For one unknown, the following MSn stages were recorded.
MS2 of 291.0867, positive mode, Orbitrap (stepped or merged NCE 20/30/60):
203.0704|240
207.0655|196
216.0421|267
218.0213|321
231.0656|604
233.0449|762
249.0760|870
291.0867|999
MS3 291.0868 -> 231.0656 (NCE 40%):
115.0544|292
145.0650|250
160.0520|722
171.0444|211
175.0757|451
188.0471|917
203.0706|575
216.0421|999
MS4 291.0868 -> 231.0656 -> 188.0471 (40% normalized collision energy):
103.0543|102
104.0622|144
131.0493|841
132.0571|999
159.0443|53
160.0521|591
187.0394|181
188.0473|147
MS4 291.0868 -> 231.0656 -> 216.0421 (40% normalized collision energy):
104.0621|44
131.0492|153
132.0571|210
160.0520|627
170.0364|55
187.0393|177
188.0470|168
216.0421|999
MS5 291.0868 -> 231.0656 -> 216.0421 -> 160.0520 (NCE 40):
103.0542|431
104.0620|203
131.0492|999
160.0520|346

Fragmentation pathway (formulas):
C15H15O6+ -(C2H4O2)-> C13H11O4+ -(C2H3O)-> C11H8O3+
C15H15O6+ -(C2H4O2)-> C13H11O4+ -(CH3)-> C12H8O4+ -(C2O2)-> C10H8O2+
Which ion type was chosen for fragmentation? [M+H]+. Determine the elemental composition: C15H14O6. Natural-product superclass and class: Polyketides > Naphthalenes. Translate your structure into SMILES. COc1cc(O)cc2cc3c(c(O)c12)C(=O)CC(C)(O)O3. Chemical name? O8-Demethylfonsecin B. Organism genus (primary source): Aspergillus.
